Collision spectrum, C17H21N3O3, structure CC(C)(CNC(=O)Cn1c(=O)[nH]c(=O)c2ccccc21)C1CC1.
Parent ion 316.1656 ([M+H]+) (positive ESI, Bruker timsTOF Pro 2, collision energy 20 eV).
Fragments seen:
m/z (Th): 203.0458 175.0512 316.1656 114.1284 97.1015 220.0723 132.0450
I(rel): 1.00 0.33 0.15 0.10 0.08 0.08 0.06
annotation: [C10H7N2O3+] [C9H7N2O2+] [C17H22N3O3+] [C7H16N+] [C7H13+] [C10H10N3O3+] -
CCS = 173.7
